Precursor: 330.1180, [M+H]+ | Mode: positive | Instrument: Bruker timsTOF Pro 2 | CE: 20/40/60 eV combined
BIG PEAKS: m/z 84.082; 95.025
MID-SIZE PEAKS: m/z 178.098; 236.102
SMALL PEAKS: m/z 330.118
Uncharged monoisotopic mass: 329.1100
Top-ranked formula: C13H14F3N5O2
Note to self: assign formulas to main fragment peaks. 236.102 C9H13F3N3O+, 84.082 C5H10N+
Best-matching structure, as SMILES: O=C(c1cn[nH]c1)N1CCCCC1c1nnc(CC(F)(F)F)o1
